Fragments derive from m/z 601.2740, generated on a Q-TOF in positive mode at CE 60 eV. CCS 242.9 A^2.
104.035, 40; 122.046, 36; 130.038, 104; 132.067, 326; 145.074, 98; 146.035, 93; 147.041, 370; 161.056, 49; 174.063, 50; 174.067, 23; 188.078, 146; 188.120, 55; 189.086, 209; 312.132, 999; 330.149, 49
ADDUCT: [2M+Na]+
NEUTRAL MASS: 289.1426
FORMULA: C15H19N3O3
PRECURSOR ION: C30H38N6NaO6+
FRAGMENTS: 312.132 C15H19N3NaO3+; 146.035 C7H4N3O+; 130.038 C5H5N3Na+
GROUPS: amide; methoxy; benzene ring; pyrazole
SMILES: COc1ccc(OC(C)CNC(=O)c2cc(C)n[nH]2)cc1
